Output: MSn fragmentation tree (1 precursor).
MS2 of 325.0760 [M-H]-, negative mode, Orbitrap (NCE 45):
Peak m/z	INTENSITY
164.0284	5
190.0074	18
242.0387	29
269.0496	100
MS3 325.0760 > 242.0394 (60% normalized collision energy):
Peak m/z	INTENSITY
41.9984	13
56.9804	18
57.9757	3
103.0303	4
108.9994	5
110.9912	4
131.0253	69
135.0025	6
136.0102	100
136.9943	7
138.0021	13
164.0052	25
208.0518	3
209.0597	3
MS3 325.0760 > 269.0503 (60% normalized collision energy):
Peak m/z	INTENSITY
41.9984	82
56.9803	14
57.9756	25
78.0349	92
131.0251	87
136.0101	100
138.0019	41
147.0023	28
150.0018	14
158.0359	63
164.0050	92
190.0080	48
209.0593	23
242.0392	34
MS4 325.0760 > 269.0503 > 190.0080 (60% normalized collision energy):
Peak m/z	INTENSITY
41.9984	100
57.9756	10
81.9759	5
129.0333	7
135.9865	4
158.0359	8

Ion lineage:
C16H13N4O2S- -(C3H4O)-> C13H9N4OS- -(C5H5N)-> C8H4N3OS-
FORMULA: C16H14N4O2S
SMILES: CCC(=O)Nc1nc2ccc(NC(=O)c3cccnc3)cc2s1
NAME: N-[2-(propionylamino)-1,3-benzothiazol-6-yl]nicotinamide
